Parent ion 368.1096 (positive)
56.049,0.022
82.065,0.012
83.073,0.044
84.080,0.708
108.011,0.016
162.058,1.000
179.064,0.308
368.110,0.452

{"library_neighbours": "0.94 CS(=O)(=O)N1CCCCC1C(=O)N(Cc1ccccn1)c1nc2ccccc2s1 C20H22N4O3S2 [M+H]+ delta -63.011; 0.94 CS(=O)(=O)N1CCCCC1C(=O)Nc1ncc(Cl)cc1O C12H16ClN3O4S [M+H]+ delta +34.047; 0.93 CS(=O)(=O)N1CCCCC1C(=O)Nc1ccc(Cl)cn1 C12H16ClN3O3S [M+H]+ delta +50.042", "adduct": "[M+H]+", "formula": "C16H21N3O3S2", "precursor_ion": "C16H22N3O3S2+", "fragments": "179.064 C9H11N2S+, 162.058 C6H12NO2S+, 84.080 C5H10N+, 83.073 C5H9N+", "smiles": "c1(NC(=O)C2CCCCN2S(C)(=O)=O)nc2cc(C)cc(C)c2s1", "instrument": "Orbitrap ID-X", "collision_energy": "NCE 20/30/60 merged"}
